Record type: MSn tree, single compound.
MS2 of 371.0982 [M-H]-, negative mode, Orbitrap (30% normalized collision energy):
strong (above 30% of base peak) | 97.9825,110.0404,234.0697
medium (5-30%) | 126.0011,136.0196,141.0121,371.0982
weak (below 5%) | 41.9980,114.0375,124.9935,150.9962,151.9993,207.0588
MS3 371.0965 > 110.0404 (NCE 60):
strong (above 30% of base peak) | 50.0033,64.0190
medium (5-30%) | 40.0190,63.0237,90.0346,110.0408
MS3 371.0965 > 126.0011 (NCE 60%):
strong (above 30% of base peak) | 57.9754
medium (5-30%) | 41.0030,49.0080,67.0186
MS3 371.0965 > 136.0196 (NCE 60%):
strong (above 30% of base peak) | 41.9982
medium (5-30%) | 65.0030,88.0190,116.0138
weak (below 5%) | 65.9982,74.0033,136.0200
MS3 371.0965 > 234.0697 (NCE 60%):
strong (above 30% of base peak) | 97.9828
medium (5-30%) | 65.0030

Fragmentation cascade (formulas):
C18H16FN4O2S- -(C12H11N3O2S)-> C6H5FN-
C18H16FN4O2S- -(C7H4FNO)-> C11H12N3OS-
{"formula": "C18H17FN4O2S", "smiles": "O=C(Nc1ccc(F)cc1)N1CCC(c2nnc(-c3ccco3)s2)CC1"}
